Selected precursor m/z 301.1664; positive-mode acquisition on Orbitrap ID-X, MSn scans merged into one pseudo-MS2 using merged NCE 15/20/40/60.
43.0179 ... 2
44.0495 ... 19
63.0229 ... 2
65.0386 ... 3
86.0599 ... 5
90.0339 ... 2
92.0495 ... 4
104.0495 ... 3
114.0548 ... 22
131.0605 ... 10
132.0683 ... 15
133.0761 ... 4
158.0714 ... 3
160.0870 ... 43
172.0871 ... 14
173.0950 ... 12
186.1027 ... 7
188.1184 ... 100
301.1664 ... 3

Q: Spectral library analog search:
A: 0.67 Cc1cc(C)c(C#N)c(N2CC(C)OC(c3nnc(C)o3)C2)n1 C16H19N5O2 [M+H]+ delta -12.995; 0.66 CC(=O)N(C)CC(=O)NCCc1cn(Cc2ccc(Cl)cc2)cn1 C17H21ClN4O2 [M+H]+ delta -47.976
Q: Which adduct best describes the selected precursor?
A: [M+H]+
Q: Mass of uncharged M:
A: 300.1586
Q: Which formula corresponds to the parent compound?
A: C16H20N4O2
Q: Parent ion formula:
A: C16H21N4O2+
Q: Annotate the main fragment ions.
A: 188.1184 C11H14N3+, 160.0870 C9H10N3+, 132.0683 C8H8N2+, 114.0548 C5H8NO2+, 44.0495 C2H6N+
Q: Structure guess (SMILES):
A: CC(=O)N(C)CC(=O)N1CCCc2c1ccc1c2ncn1C
